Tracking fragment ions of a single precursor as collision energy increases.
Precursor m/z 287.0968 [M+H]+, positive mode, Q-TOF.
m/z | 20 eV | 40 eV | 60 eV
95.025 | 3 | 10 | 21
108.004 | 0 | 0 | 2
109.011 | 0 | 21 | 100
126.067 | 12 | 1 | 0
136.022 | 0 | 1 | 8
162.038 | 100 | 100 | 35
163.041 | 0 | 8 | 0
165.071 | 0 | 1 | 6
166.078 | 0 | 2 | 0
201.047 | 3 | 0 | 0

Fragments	162.038 C9H8NS+, 126.067 C5H8N3O+, 95.025 C4H3N2O+
Formula	C14H14N4OS
Smiles	c1cccc2nc(C(C)N(C)C(=O)c3cc[nH]n3)sc12
Name	N-[1-(1,3-benzothiazol-2-yl)ethyl]-N-methyl-1H-pyrazole-3-carboxamide
